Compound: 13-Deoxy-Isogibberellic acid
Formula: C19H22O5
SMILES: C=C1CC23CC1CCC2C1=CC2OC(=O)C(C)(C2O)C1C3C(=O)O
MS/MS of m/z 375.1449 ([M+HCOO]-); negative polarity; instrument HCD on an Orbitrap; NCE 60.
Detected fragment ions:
INTENSE (> 30 %): [223.1485 [C17H19-]]
MODERATE (5–30 %): [44.9978 [CHO2-], 155.0862 [C12H11-]]
